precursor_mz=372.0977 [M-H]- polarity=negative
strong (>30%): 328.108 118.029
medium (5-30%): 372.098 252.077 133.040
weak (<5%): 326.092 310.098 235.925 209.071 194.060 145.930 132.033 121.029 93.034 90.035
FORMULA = C21H15N3O4
FRAGMENTS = 328.108 C20H14N3O2-; 252.077 C14H10N3O2-; 93.034 C6H5O-
CLASS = Organoheterocyclic compounds > Azoles > Triazoles
GROUPS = carboxylic acid, phenol, benzene ring
SMILES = O=C(O)c1ccc(-n2nc(-c3ccccc3O)nc2-c2ccccc2O)cc1
NAME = Deferasirox
INSTRUMENT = Orbitrap ID-X, MSn scans merged into one pseudo-MS2
COLLISION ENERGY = merged NCE 20/30/40/60
